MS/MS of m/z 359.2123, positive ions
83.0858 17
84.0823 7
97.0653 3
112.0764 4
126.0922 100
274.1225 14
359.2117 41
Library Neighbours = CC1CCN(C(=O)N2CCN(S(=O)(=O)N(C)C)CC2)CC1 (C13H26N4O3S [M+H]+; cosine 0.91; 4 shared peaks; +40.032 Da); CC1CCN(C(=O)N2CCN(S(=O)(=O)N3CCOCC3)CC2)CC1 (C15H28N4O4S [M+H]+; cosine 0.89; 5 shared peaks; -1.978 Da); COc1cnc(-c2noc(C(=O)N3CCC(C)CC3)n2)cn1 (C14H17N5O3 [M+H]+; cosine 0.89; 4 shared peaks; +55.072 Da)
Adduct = [M+H]+
Formula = C16H30N4O3S
Fragments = 274.1225 C11H20N3O3S+, 126.0922 C7H12NO+, 112.0764 C6H10NO+, 84.0823 C5H10N+, 83.0858 C6H11+
Smiles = CC1CCN(C(=O)N2CCN(S(=O)(=O)N3CCCCC3)CC2)CC1
Instrument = Bruker timsTOF Pro 2
Collision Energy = 20/40/60 eV combined
Ccs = 182.1
